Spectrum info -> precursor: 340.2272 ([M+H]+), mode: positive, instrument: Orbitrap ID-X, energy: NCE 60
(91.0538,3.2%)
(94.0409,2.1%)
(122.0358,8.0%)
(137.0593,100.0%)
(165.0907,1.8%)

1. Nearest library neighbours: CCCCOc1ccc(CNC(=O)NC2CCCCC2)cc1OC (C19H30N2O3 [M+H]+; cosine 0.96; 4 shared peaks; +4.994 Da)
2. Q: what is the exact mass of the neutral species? 339.2198
3. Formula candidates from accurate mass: C22H29NO2 (+0.3 ppm), C16H35Cl2N3 (-2.6 ppm), C19H30FNO3 (-3.1 ppm), C17H29F4NO (+4.1 ppm); 12 CHNOPSFCl formulas within 5 ppm
4. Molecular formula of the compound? C22H29NO2
5. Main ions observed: 137.0593 C8H9O2+; 122.0358 C7H6O2+; 91.0538 C7H7+
6. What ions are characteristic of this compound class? 91.0538 = benzyl/tropylium
7. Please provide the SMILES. CCOc1ccc(CNCC2(c3ccccc3)CCCC2)cc1OC
8. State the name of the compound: N-(4-Ethoxy-3-methoxybenzyl)(1-phenylcyclopentyl)methanamine
